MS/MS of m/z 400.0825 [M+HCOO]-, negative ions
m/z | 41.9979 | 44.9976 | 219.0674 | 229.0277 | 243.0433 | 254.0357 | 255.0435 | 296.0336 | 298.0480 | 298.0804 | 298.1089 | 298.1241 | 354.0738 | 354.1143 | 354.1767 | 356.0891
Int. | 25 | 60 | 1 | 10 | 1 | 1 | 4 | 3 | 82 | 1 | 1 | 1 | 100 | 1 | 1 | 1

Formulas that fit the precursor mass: C11H19Cl2F4N3O (+0.5 ppm), C17H14ClN5O2 (+2.0 ppm), C7H21Cl2FN7O2P (-3.5 ppm), C15H10F5N5 (-3.8 ppm), C7H20ClF2N7OS2 (+4.4 ppm); 58 CHNOPSFCl formulas within 5 ppm
Determine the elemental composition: C17H14ClN5O2
Interpreted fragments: 296.0336 C14H7ClN5O-, 41.9979 CNO-
What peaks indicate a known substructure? 41.9979 = cyanate
Proposed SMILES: O=c1c2cnc3nc(-c4ccc(Cl)cc4)nn3c2ccn1CCCO
Compound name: 2-(4-chlorophenyl)-7-(3-hydroxypropyl)pyrido[3,4-e][1,2,4]triazolo[1,5-a]pyrimidin-6(7H)-one
Instrument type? Orbitrap ID-X
Collision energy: stepped or merged NCE 15/20/60
